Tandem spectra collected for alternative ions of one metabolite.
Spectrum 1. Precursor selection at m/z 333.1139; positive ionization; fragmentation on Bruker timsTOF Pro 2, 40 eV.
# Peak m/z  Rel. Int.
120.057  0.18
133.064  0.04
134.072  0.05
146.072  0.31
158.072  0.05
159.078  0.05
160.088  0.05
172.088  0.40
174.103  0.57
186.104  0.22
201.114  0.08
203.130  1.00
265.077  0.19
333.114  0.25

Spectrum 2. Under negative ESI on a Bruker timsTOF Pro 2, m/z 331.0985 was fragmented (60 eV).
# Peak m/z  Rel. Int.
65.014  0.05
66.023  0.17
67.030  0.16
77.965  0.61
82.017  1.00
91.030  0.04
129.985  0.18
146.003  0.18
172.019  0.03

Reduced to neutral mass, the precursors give 332.1066 from 333.1139 as [M+H]+, 332.1058 from 331.0985 as [M-H]-.
Molecular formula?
C14H16N6O2S
Can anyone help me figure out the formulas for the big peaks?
from the [M-H]- precursor, 146.003 C3H4N3O2S-; 77.965 NO2S-; 67.030 C3H3N2-; 66.023 C3H2N2-; 65.014 C3HN2-
Report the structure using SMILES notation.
O=S(=O)(c1c[nH]cn1)N1CCCC(c2nnc3ccccn23)C1
